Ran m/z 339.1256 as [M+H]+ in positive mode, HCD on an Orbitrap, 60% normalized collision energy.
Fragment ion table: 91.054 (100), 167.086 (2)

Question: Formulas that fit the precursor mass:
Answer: C20H19ClN2O (-0.8 ppm), C17H20ClFN2O2 (-4.2 ppm), C8H22ClF2N6O2P (-4.5 ppm), C10H19F5N4OS (-4.9 ppm); 36 CHNOPSFCl formulas within 5 ppm
Question: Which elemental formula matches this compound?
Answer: C20H19ClN2O
Question: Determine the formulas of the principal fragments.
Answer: 91.054 C7H7+
Question: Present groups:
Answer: secondary amine, benzene ring, pyridine, aryl chloride
Question: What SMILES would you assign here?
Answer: Clc1ccc(OCc2ccccc2)c(CNCc2ccncc2)c1
